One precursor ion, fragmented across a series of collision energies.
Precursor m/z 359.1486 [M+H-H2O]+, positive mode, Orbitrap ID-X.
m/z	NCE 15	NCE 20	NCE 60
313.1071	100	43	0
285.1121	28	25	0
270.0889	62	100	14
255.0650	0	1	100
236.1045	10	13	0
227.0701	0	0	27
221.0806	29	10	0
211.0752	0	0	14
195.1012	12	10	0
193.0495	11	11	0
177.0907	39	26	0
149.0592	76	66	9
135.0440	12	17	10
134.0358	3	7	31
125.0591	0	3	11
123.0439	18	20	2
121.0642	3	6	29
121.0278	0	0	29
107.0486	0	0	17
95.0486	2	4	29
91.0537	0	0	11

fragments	313.1071 C18H17O5+, 285.1121 C17H17O4+, 270.0889 C16H14O4+, 236.1045 C13H16O4+, 221.0806 C12H13O4+, 195.1012 C11H15O3+, 193.0495 C10H9O4+, 177.0907 C11H13O2+
formula	C20H24O7
smiles	CCOC(=O)C(Oc1ccccc1OC)C(O)c1ccc(OC)c(OC)c1
